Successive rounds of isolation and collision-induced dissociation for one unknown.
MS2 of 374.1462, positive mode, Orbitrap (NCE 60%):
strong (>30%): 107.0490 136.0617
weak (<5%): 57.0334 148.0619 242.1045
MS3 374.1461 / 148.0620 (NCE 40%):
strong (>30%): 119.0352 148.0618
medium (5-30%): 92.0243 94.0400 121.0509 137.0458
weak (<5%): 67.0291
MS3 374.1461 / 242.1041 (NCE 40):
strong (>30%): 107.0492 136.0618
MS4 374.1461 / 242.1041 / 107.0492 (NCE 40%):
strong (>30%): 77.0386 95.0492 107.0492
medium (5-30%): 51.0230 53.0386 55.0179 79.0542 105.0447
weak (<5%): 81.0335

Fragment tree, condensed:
C17H20N5O5+, minus C11H14O5 gives C6H6N5+
C17H20N5O5+, minus C5H8O4 gives C12H12N5O+, minus C5H5N5 gives C7H7O+
1. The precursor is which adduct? [M+H]+
2. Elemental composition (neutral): C17H19N5O5
3. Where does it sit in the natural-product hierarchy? Carbohydrates; Nucleosides
4. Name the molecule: N6-(4-Hydroxybenzyl)-adenosine
5. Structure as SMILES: OCC1OC(n2cnc3c(NCc4ccc(O)cc4)ncnc32)C(O)C1O
6. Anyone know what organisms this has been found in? Solanum lycopersicum, Gastrodia elata
